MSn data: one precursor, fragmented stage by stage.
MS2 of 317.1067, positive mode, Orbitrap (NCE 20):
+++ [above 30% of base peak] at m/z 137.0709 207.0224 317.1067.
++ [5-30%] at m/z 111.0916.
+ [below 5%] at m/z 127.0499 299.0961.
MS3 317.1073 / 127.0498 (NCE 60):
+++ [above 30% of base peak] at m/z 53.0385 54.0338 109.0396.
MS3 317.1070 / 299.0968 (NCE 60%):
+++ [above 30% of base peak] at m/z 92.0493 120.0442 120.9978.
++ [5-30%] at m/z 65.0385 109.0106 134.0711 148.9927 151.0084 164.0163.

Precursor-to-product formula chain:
C15H17N4O2S+, minus H2O gives C15H15N4OS+
Adduct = [M+H]+
Formula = C15H16N4O2S
Smiles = CCn1nc(C)cc1C(=O)Nc1nc2ccc(OC)cc2s1
